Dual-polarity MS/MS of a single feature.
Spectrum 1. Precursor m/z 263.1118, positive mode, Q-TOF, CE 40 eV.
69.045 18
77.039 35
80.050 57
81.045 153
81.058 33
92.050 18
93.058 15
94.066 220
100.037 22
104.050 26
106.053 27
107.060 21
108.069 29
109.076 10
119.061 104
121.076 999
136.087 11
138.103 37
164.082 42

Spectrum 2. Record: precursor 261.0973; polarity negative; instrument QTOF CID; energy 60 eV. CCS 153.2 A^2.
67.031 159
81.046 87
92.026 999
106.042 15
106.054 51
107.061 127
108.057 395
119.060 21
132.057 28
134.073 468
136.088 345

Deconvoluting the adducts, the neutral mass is 262.1045 from 263.1118 as [M+H]+, 262.1046 from 261.0973 as [M-H]-.
Formula	C10H13F3N4O
Fragments	from the [M+H]+ precursor, 121.076 C7H9N2+; 119.061 C7H7N2+; 94.066 C6H8N+; 81.045 C4H5N2+; 80.050 C5H6N+
Smiles	O=C(NCC(F)(F)F)N1CCCC1c1ccn[nH]1
